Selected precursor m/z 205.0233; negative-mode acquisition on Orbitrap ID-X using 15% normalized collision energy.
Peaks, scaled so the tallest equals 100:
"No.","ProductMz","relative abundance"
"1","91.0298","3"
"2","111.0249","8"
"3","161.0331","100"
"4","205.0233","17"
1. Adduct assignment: [M-H]-
2. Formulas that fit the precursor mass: C7H5F3N2O2 (+1.3 ppm), C9H9ClF2O (-2.1 ppm), C12H8ClF (+3.5 ppm), C10H7FN2S (-4.0 ppm); 6 CHNOPSFCl formulas within 5 ppm
3. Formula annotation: C7H5F3N2O2
4. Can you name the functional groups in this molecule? carboxylic acid, pyrimidine, trifluoromethyl
5. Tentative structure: Cc1cc(C(=O)O)nc(C(F)(F)F)n1
